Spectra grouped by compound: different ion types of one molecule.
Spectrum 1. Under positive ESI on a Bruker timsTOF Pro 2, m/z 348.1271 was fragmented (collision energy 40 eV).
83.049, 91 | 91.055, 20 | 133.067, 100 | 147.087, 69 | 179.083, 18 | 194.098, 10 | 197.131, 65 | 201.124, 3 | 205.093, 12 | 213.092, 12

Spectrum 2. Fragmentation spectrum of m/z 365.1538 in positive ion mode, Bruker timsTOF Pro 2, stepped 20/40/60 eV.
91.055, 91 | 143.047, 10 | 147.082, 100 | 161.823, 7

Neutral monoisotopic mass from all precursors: 347.1198 from 348.1271 as [M+H]+; 347.1200 from 365.1538 as [M+NH4]+.
formula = C18H21NO4S
fragments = from the [M+H]+ precursor, 91.055 C7H7+
smiles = COc1ccc(C)cc1S(=O)(=O)NCC1CCOc2ccccc21
name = N-[(3,4-dihydro-2H-1-benzopyran-4-yl)methyl]-2-methoxy-5-methylbenzene-1-sulfonamide
